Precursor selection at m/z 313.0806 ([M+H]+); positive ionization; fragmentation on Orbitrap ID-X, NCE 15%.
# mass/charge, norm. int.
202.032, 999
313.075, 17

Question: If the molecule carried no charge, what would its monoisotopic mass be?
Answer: 312.0733
Question: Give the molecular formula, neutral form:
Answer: C17H13FN2OS
Question: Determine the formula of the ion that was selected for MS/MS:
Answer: C17H14FN2OS+
Question: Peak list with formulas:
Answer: 202.032 C11H8NOS+
Question: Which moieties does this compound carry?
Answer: amide; benzene ring; thiophene; aryl fluoride
Question: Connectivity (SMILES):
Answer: Nc1sc(-c2ccccc2)cc1C(=O)Nc1ccc(F)cc1
Question: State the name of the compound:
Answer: 2-amino-N-(4-fluorophenyl)-5-phenylthiophene-3-carboxamide
